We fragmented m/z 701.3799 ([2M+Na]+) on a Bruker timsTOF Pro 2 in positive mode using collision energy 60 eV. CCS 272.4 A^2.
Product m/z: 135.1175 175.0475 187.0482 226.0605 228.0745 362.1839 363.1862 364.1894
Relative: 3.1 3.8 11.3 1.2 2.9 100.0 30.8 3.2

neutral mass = 339.1947
formula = C20H25N3O2
fragments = 362.1839 C20H25N3NaO2+, 187.0482 C8H8N2NaO2+, 175.0475 C7H8N2NaO2+, 135.1175 C10H15+
groups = amide; methoxy; nitrile; pyridine
smiles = COc1ccnc(C(=O)N(CCC#N)C23CC4CC(CC(C4)C2)C3)c1
